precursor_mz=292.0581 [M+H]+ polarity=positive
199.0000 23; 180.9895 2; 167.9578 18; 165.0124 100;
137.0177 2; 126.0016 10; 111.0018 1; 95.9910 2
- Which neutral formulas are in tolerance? C13H13N3OS2 (+2.8 ppm), C7H16Cl2FN5S (+7.1 ppm), C8H13F4N3S2 (+7.3 ppm); 52 CHNOPSFCl formulas within 10 ppm
- Suggest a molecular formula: C13H13N3OS2
- Assign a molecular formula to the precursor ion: C13H14N3OS2+
- Major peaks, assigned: 199.0000 C7H7N2OS2+; 167.9578 C6H2NOS2+; 165.0124 C7H5N2OS+
- Enter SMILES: Cn1c(SC2CCC(C#N)C2)nc2ccsc2c1=O
- Instrument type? Bruker timsTOF Pro 2
- Which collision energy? 40 eV
- CCS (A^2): 159.7
